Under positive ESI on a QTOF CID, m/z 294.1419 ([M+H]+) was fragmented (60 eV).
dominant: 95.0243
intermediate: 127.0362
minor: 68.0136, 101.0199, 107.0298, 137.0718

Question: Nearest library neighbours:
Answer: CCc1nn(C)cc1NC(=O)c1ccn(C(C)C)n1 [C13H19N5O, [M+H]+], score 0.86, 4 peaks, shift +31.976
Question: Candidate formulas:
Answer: C15H17F2N3O (+2.2 ppm), C13H22F2NO2P (-3.4 ppm), C9H19N5O6 (+3.7 ppm), C8H20N7O3P (-6.5 ppm), C9H20ClN7O2 (-7.1 ppm); 20 CHNOPSFCl formulas within 10 ppm
Question: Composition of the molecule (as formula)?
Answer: C15H17F2N3O
Question: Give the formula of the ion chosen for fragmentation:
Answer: C15H18F2N3O+
Question: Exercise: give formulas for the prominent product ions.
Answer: 127.0362 C7H5F2+, 95.0243 C4H3N2O+
Question: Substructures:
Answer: amide; benzene ring; imidazole; aryl fluoride
Question: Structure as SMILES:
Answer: CC(C)n1cnc(C(=O)N(C)Cc2cc(F)cc(F)c2)c1
